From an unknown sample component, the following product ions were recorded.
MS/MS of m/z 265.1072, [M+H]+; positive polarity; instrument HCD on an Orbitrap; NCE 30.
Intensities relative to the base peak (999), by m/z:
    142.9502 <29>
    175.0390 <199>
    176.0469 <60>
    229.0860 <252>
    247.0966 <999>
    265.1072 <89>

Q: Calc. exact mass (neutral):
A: 264.0998
Q: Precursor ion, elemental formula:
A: C14H17O5+
Q: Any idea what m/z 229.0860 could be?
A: C14H13O3+
Q: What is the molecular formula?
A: C14H16O5
Q: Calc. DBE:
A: 7
Q: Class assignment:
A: Coumarins and derivatives
Q: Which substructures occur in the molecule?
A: phenol, alcohol, benzene ring
Q: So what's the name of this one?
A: (+)-Peusedanol
Q: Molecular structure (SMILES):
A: Oc1cc2oc(=O)ccc2cc1CC(O)C(C)(C)O
